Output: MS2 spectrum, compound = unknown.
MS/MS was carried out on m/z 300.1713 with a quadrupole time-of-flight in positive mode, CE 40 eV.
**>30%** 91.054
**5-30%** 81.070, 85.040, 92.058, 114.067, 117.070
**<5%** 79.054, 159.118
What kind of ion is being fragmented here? [M+H]+
Which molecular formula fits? C17H21N3O2
What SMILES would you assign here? Cc1nnc(CNC(=O)C2CCC(c3ccccc3)CC2)o1
